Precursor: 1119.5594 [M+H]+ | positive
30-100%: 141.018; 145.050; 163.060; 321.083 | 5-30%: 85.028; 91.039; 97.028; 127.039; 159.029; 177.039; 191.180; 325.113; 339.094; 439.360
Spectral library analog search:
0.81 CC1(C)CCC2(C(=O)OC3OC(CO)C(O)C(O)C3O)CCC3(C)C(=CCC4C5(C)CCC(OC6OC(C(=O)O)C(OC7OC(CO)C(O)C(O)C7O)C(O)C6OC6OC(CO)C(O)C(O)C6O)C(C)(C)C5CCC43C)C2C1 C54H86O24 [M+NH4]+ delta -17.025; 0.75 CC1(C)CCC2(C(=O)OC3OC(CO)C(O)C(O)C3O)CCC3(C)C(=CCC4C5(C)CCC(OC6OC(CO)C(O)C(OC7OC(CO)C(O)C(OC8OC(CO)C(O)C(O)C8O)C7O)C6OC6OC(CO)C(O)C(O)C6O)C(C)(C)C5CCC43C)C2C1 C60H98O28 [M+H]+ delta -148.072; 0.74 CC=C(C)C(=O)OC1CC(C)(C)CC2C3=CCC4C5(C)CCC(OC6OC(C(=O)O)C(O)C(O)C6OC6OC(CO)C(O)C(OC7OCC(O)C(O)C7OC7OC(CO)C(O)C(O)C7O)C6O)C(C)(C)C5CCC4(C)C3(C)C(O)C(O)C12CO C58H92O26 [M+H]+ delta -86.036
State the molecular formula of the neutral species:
C54H86O24
Assign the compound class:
Lipids and lipid-like molecules > Prenol lipids > Terpene glycosides
What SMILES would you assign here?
CC1(C)CCC2(C(=O)OC3OC(CO)C(O)C(O)C3O)CCC3(C)C(=CCC4C5(C)CCC(OC6OC(C(=O)O)C(OC7OC(CO)C(O)C(O)C7O)C(OC7OC(CO)C(O)C(O)C7O)C6O)C(C)(C)C5CCC43C)C2C1
MS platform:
Orbitrap ID-X
Energy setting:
20% (normalized)
